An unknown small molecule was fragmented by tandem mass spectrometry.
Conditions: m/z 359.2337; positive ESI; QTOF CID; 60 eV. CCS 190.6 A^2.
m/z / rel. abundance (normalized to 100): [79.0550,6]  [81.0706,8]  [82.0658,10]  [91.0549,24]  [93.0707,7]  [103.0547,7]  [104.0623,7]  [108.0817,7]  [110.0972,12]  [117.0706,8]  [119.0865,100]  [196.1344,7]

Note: [M+H]+ assumed; M = 359.2337 - 1.0073 = 358.2264 Da.
The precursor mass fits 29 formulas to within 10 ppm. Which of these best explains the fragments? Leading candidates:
C14H30N8OS +0.3 ppm, 100%
C21H30N2O3 +2.2 ppm, 100%
C15H31N6O2P +5.1 ppm, 100%
C17H26N8O +9.7 ppm, 100%
Coverage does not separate C21H30N2O3 from C17H26N8O; the formula is C21H30N2O3 (+2.2 ppm, RDBE 8).
How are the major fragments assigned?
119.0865 C9H11+, loss of C12H20N2O3
117.0706 C9H9+, loss of C12H22N2O3
110.0972 C7H12N+, loss of C14H19NO3
93.0707 C7H9+, loss of C14H22N2O3
91.0549 C7H7+, loss of C14H24N2O3; benzyl/tropylium
82.0658 C5H8N+, loss of C16H23NO3
81.0706 C6H9+, loss of C15H22N2O3
Observed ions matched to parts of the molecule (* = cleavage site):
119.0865 *Cc1cccc(CC)c1
117.0706 *Cc1cccc(CC)c1
82.0658 *C1CCN(*)CC1
The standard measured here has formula C21H30N2O3 and structure C(N)(=O)C1CCOC1CC1CCN(C(=O)Cc2cccc(CC)c2)CC1.
